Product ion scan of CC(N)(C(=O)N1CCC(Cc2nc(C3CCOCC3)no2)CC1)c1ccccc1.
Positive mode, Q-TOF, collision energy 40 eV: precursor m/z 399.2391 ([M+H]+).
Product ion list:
82.0648:0.06;103.0544:1.00;120.0811:0.56;131.0493:0.09;228.1389:0.08;270.1602:0.14;354.2186:0.43;382.2133:0.11
CCS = 192.0
